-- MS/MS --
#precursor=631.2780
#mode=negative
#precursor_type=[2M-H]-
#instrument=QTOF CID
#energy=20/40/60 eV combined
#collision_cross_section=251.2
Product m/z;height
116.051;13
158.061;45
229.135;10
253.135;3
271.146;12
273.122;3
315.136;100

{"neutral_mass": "316.1423", "formula": "C17H20N2O4", "precursor_ion": "C34H39N4O8-", "fragments": "315.136 C17H19N2O4-; 271.146 C16H19N2O2-; 229.135 C14H17N2O-; 158.061 C10H8NO-; 116.051 C8H6N-", "smiles": "CC(=O)N1c2ccccc2CC1C(=O)N(CC(=O)O)CC1CC1"}
